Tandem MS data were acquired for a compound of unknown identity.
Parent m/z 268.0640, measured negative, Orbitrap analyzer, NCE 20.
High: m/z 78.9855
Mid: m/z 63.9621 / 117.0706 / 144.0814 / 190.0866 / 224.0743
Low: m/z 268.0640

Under [M-H]-, neutral M equals 268.0640 + 1.0073 = 269.0713 Da.
Exam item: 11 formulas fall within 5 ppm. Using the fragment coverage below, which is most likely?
C7H16ClN5O2S -0.2 ppm, 69%
C12H15NO4S -3.4 ppm, 100%
C10H9F2N5O2 -4.3 ppm, 14%
For C12H15NO4S, m/z 144.0814 corresponds to C10H10N-; C7H16ClN5O2S offers no such fragment.
Assigned: C12H15NO4S; ppm error -3.4; rings + double bonds 6.
Which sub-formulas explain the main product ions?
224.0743 C11H14NO2S-, loss of carbon dioxide (CO2)
190.0866 C11H12NO2-, loss of CH2O2S
144.0814 C10H10N-, loss of C2H4O4S
117.0706 C9H9-, loss of C3H5NO4S
78.9855 CH3O2S-, loss of C11H11NO2
63.9621 O2S-, loss of C12H14NO2
Fragment-to-structure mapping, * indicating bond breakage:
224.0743 *CC1c2ccccc2CCN1S(C)(=O)=O
190.0866 *N1CCc2ccccc2C1CC(=O)O
144.0814 *CC1c2ccccc2CCN1*
78.9855 *S(C)(=O)=O
Structure: CS(=O)(=O)N1CCc2ccccc2C1CC(=O)O (C12H15NO4S).
Record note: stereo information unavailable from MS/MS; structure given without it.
